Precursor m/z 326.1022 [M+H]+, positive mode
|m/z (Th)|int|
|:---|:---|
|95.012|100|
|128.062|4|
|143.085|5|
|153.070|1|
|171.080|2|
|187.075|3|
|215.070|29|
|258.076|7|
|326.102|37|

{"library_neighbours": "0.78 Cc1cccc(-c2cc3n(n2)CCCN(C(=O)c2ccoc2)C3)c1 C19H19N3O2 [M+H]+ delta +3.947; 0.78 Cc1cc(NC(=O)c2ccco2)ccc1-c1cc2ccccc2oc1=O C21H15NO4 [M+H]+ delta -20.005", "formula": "C18H15NO5", "smiles": "O=C(NCCc1ccc(OC(=O)c2ccco2)cc1)c1ccco1", "name": "4-[2-(2-furoylamino)ethyl]phenyl 2-furoate", "instrument": "Orbitrap ID-X", "collision_energy": "NCE 20/30/60 merged"}
